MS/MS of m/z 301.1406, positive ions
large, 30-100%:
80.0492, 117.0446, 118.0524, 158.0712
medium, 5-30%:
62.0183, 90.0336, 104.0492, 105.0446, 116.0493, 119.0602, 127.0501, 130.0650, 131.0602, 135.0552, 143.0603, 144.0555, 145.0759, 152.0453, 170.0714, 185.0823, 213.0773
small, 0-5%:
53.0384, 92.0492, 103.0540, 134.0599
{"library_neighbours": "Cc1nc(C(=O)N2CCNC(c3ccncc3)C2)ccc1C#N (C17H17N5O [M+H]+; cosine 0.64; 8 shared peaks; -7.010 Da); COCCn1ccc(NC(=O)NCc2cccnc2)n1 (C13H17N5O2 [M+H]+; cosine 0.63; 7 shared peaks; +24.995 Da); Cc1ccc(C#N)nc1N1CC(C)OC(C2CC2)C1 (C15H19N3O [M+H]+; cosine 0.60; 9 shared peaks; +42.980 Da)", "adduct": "[M+H]+", "formula": "C14H16N6O2", "precursor_ion": "C14H17N6O2+", "smiles": "CC1=C(C(=O)OC(C)C)C(c2cccnc2)n2nnnc2N1", "name": "isopropyl 5-methyl-7-(3-pyridinyl)-4,7-dihydrotetraazolo[1,5-a]pyrimidine-6-carboxylate", "instrument": "Orbitrap ID-X", "collision_energy": "60% (normalized)"}
